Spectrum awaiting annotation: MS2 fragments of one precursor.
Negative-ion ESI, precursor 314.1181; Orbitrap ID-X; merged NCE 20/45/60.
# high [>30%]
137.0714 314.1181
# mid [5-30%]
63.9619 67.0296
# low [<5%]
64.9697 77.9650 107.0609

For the [M-H]- case the neutral comes to 314.1181 + 1.0073 = 315.1254 Da.
Neutral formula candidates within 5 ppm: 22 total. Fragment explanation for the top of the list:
C13H21N3O4S +0.3 ppm, 100%
C16H18ClN5 +1.0 ppm, 90%
C15H23Cl2N3 -4.8 ppm, 90%
Flag: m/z 63.9619 has no C16H18ClN5-derived formula; C13H21N3O4S gives O2S-.
With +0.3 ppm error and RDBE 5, C13H21N3O4S fits the fragments better than the alternatives.
Main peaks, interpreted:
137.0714 C7H9N2O-, loss of C6H11NO3S
107.0609 C6H7N2-, loss of C7H13NO4S
67.0296 C3H3N2-, loss of C10H17NO4S
63.9619 O2S-, loss of C13H20N3O2
Each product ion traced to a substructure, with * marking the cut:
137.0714 *c1cnn(C2CCOC2)c1
67.0296 *c1cnn(*)c1
Verdict: O=S(=O)(NC1CCC(O)CC1)c1cnn(C2CCOC2)c1 (formula C13H21N3O4S).
